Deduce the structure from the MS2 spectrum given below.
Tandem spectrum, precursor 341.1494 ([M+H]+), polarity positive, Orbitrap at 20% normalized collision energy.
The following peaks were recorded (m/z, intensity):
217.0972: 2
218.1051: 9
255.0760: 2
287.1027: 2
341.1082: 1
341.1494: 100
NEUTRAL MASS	340.1423
FORMULA	C19H20N2O4
SMILES	CCOc1ccc(-c2n[nH]c(C)c2Oc2cccc(OC)c2)c(O)c1
